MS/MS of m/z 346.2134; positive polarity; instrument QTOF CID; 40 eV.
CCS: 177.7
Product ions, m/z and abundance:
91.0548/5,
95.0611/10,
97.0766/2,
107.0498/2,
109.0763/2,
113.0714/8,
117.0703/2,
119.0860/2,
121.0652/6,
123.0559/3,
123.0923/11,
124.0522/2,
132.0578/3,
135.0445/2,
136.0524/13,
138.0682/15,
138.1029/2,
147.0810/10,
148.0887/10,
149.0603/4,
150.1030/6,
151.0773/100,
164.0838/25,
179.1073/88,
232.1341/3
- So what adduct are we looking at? [M+H]+
- Predicted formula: C19H27N3O3
- Structure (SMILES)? COc1ccc(CC(C)NC2CCOC2c2nccn2C)cc1OC
